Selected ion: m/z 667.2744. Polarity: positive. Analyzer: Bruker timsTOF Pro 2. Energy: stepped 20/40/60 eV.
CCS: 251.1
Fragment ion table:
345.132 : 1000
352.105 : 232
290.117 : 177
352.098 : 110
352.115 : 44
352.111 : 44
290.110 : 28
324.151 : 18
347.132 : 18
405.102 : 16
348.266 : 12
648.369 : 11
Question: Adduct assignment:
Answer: [2M+Na]+
Question: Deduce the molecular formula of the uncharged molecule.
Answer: C18H18N4O2
Question: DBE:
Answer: 12
